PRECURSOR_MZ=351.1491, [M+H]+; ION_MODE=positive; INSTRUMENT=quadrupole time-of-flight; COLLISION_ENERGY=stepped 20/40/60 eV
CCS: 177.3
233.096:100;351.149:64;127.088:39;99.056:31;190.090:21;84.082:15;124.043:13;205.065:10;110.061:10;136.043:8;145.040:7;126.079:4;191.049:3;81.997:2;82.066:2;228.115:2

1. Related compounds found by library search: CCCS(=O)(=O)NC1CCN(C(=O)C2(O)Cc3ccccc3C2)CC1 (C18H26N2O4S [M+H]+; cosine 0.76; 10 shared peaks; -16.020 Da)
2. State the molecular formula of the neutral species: C16H22N4O3S
3. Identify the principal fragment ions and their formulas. 190.090 C8H16NO2S+, 145.040 C8H5N2O+, 136.043 C4H10NO2S+, 124.043 C3H10NO2S+, 84.082 C5H10N+
4. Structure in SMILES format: CCCS(=O)(=O)NC1CCN(c2nc(-c3ccccc3)no2)CC1
